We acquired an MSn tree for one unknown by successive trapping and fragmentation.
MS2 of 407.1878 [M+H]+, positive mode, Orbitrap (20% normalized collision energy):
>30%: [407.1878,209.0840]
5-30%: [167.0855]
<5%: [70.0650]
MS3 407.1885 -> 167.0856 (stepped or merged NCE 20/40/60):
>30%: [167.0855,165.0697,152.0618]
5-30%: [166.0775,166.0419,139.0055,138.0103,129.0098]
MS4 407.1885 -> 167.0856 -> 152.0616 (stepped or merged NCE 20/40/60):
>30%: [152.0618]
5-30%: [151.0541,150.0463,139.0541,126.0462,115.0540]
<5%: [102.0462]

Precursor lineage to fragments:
C25H28ClN2O+ -(C12H17ClN2O)-> C13H11+ -(CH3)-> C12H8+
Q: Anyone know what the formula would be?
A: C25H27ClN2O
Q: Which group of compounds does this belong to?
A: Benzenoids > Benzene and substituted derivatives > Diphenylmethanes
Q: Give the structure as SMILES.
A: OC(CN1CCN(c2cccc(Cl)c2)CC1)C(c1ccccc1)c1ccccc1
